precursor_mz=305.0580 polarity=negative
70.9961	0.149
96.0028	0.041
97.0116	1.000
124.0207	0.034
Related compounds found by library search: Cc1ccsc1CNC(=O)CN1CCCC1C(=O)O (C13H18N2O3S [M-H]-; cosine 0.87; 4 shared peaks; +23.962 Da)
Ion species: [M-H]-
neutral_monoisotopic_mass: 306.0650
What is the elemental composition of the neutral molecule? C12H13F3N2O2S
Elemental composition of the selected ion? C12H12F3N2O2S-
Which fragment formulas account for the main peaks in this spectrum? 124.0207 C6H3FNO-; 97.0116 C5H5S-
Connectivity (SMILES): Cc1ccsc1C(=O)NC1CC(=O)N(CC(F)(F)F)C1
Instrument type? Bruker timsTOF Pro 2
Collision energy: 40 eV
CCS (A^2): 165.8
